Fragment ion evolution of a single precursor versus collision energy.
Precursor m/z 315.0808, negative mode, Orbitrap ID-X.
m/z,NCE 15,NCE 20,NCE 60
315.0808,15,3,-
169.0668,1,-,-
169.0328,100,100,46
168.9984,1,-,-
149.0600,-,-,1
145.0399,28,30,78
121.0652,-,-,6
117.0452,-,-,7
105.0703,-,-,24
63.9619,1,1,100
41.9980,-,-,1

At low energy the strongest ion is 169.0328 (C8H9O2S-), but at high energy 63.9619 (O2S-) outgrows it.
State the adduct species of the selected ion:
[M-H]-
MS2 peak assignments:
169.0328 C8H9O2S-; 145.0399 C8H5N2O-; 105.0703 C8H9-; 63.9619 O2S-
Molecular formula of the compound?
C16H16N2O3S
Name:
4-[(3,4-dimethylphenyl)sulfonyl]-3,4-dihydro-2(1H)-quinoxalinone
Any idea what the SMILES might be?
Cc1ccc(S(=O)(=O)N2CC(=O)Nc3ccccc32)cc1C
